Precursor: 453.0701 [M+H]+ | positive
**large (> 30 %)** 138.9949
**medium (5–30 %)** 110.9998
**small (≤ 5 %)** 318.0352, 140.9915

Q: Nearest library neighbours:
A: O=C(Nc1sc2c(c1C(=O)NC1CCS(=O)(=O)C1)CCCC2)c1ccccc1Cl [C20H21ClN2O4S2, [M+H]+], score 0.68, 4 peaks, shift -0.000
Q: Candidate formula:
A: C20H21ClN2O4S2
Q: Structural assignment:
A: O=C(Nc1sc2c(c1C(=O)NC1CCS(=O)(=O)C1)CCCC2)c1ccc(Cl)cc1
Q: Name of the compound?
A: 2-(4-chlorobenzamido)-N-(1,1-dioxo-1lambda6-thiolan-3-yl)-4,5,6,7-tetrahydro-1-benzothiophene-3-carboxamide
Q: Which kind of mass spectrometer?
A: Bruker timsTOF Pro 2
Q: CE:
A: 60 eV
Q: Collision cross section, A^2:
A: 210.1
